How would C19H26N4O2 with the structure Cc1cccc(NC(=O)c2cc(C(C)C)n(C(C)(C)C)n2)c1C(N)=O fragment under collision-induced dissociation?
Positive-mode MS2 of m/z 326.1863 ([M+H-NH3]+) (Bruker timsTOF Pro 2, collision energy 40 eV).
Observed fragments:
- small [0-5%]: 95.0247; 228.0770 [C12H10N3O2+]
- medium [5-30%]: 134.0605 [C8H8NO+]; 160.0402 [C9H6NO2+]; 270.1240 [C15H16N3O2+]
- large [30-100%]: 137.0718 [C7H9N2O+]
